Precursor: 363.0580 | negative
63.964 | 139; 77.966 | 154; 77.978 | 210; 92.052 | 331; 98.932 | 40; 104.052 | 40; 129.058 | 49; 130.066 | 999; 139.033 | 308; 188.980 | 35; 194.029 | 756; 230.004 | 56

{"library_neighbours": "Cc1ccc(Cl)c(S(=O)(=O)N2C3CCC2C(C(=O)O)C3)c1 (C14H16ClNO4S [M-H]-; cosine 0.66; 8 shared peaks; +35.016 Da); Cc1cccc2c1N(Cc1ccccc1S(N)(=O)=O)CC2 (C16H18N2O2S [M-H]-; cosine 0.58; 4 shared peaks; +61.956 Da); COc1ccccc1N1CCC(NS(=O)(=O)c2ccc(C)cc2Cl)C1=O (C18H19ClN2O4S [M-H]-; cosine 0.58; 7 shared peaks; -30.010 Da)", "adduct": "[M-H]-", "formula": "C17H17ClN2O3S", "fragments": "194.029 C9H8NO2S-; 130.066 C9H8N-; 92.052 C6H6N-", "groups": "lactam, sulfonamide, benzene ring, aryl chloride", "smiles": "S(=O)(=O)(NC1CCN(c2ccccc2)C1=O)c1cccc(C)c1Cl", "instrument": "Bruker timsTOF Pro 2", "collision_energy": "60 eV", "ccs": "182.3"}
